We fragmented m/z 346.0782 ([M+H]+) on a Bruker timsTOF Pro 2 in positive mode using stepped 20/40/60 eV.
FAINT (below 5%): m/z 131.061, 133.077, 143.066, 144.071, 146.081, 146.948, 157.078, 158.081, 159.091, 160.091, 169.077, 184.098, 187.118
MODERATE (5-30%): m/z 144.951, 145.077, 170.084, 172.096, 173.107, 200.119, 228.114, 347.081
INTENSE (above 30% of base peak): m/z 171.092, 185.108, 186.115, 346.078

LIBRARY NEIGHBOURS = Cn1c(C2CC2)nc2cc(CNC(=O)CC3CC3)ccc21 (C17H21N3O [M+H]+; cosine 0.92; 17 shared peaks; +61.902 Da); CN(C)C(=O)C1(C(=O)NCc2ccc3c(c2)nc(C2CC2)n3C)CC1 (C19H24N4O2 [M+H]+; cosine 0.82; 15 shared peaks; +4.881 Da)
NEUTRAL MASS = 345.0703
FORMULA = C17H16ClN3OS
FRAGMENTS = 186.115 C12H14N2+, 185.108 C12H13N2+, 171.092 C11H11N2+
GROUPS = amide, benzene ring, thiophene, imidazole, aryl chloride
SMILES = Cn1c(C2CC2)nc2cc(CNC(=O)c3ccc(Cl)s3)ccc21
